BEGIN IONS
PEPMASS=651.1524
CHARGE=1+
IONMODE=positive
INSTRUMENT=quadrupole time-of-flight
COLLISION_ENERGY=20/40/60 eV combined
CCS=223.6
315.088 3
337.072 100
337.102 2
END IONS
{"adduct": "[2M+Na]+", "formula": "C15H11FN4O3"}
